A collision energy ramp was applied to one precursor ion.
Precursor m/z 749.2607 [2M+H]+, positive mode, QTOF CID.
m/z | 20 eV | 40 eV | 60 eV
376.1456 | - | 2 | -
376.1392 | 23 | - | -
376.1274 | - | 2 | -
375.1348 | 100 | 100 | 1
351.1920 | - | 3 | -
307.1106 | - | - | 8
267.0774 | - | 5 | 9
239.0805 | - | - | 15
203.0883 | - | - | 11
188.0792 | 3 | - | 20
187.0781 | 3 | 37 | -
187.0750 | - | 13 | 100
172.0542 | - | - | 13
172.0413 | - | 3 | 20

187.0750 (C12H11O2+) becomes the base peak at high energy, while 375.1348 (C22H19N2O4+) holds that role at low energy.
{"formula": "C22H18N2O4", "smiles": "COc1ccc(C(NC(=O)c2cc(O)nc3ccccc23)c2ccco2)cc1", "name": "N-[(furan-2-yl)(4-methoxyphenyl)methyl]-2-hydroxyquinoline-4-carboxamide"}
